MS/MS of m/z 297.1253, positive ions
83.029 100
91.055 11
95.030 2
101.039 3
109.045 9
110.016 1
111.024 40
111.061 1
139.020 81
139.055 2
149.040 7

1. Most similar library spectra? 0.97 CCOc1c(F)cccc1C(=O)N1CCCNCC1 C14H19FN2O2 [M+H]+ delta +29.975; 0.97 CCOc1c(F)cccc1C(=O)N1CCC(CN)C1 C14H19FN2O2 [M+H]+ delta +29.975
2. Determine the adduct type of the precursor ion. [M+H]+
3. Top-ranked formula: C14H17FN2O4
4. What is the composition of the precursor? C14H18FN2O4+
5. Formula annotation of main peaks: 149.040 C9H6FO+, 139.020 C7H4FO2+, 111.024 C6H4FO+, 109.045 C7H6F+, 91.055 C7H7+, 83.029 C5H4F+
6. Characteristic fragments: 109.045 = fluorobenzyl
7. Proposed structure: CCOc1c(F)cccc1C(=O)N1CCC(O)(C(N)=O)C1
8. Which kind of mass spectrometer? Bruker timsTOF Pro 2
9. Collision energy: 60 eV
10. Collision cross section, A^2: 161.2
